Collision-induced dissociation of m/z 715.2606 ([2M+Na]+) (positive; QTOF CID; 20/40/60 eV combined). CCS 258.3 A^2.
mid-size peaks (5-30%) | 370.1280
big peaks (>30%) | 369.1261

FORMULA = C18H22N2O3S
RDBE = 9
